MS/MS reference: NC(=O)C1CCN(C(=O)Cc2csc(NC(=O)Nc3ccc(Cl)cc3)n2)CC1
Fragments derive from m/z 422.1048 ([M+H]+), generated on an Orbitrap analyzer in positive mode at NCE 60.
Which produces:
56.0492  31 (C3H6N+)
70.9947  28
84.0806  221 (C5H10N+)
112.0756  999 (C6H10NO+)
113.0167  557 (C4H5N2S+)
129.1021  240 (C6H13N2O+)
138.9959  42 (C5H3N2OS+)
141.0117  265 (C5H5N2OS+)
166.9910  42 (C6H3N2O2S+)
